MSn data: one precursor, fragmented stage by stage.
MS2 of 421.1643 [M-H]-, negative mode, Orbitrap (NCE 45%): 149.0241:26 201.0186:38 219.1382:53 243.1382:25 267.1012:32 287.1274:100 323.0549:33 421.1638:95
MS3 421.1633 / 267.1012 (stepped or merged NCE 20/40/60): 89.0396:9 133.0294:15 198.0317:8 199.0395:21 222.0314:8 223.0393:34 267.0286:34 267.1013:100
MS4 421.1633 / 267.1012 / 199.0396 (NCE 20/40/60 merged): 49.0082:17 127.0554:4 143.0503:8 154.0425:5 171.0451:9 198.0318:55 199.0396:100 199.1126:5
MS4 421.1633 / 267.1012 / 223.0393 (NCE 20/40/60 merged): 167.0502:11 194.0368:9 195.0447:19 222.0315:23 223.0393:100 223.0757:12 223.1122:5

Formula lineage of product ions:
C25H25O6-, minus C8H10O3 gives C17H15O3-, minus C3H8 gives C14H7O3-
1. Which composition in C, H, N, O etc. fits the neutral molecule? C25H26O6
2. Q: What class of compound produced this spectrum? Isoflavonoids / Isoflavans
3. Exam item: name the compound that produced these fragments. 8-prenylluteone
4. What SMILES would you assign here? CC(C)=CCc1c(O)c(CC=C(C)C)c2occ(-c3ccc(O)cc3O)c(=O)c2c1O
